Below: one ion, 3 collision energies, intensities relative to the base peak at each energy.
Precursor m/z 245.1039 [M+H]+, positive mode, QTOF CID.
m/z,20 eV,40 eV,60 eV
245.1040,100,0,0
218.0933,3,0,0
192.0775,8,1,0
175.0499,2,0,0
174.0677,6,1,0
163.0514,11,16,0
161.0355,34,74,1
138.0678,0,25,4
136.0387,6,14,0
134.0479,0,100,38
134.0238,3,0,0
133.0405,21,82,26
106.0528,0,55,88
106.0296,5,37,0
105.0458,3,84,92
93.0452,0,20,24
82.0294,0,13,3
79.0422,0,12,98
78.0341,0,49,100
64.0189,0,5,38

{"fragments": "163.0514 C8H7N2O2+; 161.0355 C8H5N2O2+; 134.0479 C7H6N2O+; 133.0405 C7H5N2O+; 106.0528 C6H6N2+; 105.0458 C6H5N2+; 93.0452 C5H5N2+; 82.0294 C4H4NO+", "formula": "C12H12N4O2", "smiles": "Cc1noc2ncc(C(=O)N(C)CCC#N)cc12"}
